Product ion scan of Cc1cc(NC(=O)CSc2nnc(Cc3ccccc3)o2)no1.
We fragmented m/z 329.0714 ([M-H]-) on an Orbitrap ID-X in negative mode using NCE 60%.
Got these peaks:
+++, >30% at m/z 41.998, 57.975, 122.035.
++, 5-30% at m/z 82.029, 97.040, 159.056.
+, <5% at m/z 41.014, 95.024, 114.996, 116.050.
